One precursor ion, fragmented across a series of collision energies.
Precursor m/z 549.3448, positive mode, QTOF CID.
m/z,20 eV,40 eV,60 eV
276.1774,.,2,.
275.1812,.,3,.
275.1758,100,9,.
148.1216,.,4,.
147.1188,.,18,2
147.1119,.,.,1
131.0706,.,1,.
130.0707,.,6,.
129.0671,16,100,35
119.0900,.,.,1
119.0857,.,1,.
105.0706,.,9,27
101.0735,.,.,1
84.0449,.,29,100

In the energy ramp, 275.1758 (C16H23N2O2+) starts as the base peak and 84.0449 (C4H6NO+) ends as it.
Q: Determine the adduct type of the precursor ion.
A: [2M+H]+
Q: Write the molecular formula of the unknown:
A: C16H22N2O2
Q: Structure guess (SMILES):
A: Cc1ccccc1CC(C)(C)NC(=O)C1CCC(=O)N1
